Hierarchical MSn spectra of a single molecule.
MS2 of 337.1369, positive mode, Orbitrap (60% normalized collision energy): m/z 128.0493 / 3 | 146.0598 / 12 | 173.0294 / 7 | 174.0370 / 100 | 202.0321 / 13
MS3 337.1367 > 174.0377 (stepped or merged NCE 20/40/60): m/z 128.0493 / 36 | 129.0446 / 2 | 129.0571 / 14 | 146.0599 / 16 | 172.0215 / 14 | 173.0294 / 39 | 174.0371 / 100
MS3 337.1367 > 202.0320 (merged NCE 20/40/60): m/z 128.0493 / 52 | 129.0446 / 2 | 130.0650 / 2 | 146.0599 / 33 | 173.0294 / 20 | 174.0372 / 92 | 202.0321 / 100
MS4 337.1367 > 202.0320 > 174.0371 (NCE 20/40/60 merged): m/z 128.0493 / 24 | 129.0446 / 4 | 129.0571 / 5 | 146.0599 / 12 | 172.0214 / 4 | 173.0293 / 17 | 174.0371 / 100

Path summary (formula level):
C20H21N2OS+ -(C10H13NO)-> C10H8NS+
C20H21N2OS+ -(C9H13N)-> C11H8NOS+ -(CO)-> C10H8NS+
Adduct	[M+H]+
Formula	C20H20N2OS
Smiles	N(C(=O)CSc1nccc2ccccc12)c1c(C)cc(C)cc1C
